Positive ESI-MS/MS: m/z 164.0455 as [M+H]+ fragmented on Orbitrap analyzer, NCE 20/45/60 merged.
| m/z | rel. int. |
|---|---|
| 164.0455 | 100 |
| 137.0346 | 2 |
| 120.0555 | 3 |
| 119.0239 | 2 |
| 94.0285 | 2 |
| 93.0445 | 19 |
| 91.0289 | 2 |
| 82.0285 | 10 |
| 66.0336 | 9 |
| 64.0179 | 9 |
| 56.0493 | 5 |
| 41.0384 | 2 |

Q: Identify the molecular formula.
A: C7H5N3O2
Q: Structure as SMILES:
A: O=C(O)c1cccc2nncn12
Q: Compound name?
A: [1,2,4]TRIAZOLO[4,3-A]PYRIDINE-5-CARBOXYLIC ACID
